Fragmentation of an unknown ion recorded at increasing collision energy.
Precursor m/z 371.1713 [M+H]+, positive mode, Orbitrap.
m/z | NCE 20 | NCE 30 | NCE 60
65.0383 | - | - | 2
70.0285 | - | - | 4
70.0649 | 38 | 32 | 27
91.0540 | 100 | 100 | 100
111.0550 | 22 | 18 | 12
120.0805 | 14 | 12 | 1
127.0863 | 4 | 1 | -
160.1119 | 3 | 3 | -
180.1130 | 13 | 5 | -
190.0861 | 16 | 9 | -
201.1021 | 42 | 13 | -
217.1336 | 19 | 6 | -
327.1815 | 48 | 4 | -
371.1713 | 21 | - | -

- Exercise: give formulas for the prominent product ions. 327.1815 C18H23N4O2+; 217.1336 C13H17N2O+; 201.1021 C12H13N2O+; 180.1130 C9H14N3O+; 120.0805 C8H10N+; 111.0550 C5H7N2O+; 91.0540 C7H7+; 70.0649 C4H8N+
- MolecularFormula: C19H22N4O4
- Suggested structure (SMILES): Cc1nccc(OC2CCN(C(=O)CNC(=O)OCc3ccccc3)C2)n1
